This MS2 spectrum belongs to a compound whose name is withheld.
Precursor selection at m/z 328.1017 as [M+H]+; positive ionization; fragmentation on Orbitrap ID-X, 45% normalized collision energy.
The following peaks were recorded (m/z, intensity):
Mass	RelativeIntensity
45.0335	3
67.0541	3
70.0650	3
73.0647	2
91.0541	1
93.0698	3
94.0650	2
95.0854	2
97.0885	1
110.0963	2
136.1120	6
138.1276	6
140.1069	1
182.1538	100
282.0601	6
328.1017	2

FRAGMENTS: 282.0601 C12H17BrN3+; 182.1538 C11H20NO+; 138.1276 C9H16N+; 136.1120 C9H14N+; 45.0335 C2H5O+
FORMULA: C14H22BrN3O
GROUPS: tertiary amine; piperidine; pyrrolidine; pyrazole; aryl bromide
SMILES: CCOCCN1C2CCC1CC(n1cc(Br)cn1)C2
